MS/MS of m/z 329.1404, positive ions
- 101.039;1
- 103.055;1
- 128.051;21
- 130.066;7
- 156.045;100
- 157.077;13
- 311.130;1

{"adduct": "[M+H]+", "formula": "C20H16N4O", "groups": "amide, benzene ring, pyridine, imidazole", "smiles": "C(NC(=O)c1cccc2cccnc12)c1ccccc1-n1ccnc1", "instrument": "Bruker timsTOF Pro 2", "collision_energy": "40 eV", "ccs": "179.2"}
